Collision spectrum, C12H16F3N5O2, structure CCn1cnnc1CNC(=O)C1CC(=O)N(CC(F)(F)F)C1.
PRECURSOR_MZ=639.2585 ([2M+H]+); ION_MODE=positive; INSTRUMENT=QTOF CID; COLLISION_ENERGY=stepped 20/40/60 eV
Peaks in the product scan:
BIG PEAKS [>30%]:
320.1333 [C12H17F3N5O2+]
MID-SIZE PEAKS [5-30%]:
127.0987 [C5H11N4+]
SMALL PEAKS [<5%]:
110.0721
CCS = 224.5
